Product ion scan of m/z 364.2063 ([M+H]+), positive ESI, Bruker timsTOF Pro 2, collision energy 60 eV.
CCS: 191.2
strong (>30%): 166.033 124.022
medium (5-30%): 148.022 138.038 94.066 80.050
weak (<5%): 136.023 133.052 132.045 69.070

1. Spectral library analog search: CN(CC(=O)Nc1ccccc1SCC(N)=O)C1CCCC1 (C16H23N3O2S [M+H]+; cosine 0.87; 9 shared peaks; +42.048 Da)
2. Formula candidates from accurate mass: C27H25N (+0.9 ppm), C19H26F5N (+1.3 ppm), C19H29N3O2S (+2.7 ppm), C18H31ClFNO3 (+3.8 ppm); 40 CHNOPSFCl formulas within 10 ppm
3. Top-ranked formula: C19H29N3O2S
4. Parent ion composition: C19H30N3O2S+
5. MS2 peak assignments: 166.033 C8H8NOS+; 138.038 C7H8NS+; 124.022 C6H6NS+
6. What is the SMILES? CN(CC(=O)Nc1ccccc1SCC(N)=O)C1CCCCCCC1
